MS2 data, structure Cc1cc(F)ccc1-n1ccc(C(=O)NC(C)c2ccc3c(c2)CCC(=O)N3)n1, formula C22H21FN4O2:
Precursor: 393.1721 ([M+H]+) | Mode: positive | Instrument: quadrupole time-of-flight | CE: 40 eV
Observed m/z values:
mass/charge,rel_int
132.081,3.6
146.096,3.2
174.092,100.0
203.063,10.1
